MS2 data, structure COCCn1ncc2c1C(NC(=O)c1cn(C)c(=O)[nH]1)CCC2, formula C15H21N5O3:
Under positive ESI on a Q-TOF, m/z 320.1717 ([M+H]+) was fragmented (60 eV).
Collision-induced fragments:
77.039|76,
80.050|39 (C5H6N+),
94.066|77,
107.061|89 (C6H7N2+),
120.081|38 (C8H10N+),
121.077|100 (C7H9N2+),
147.092|44 (C9H11N2+),
149.108|52 (C9H13N2+)
CCS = 181.8
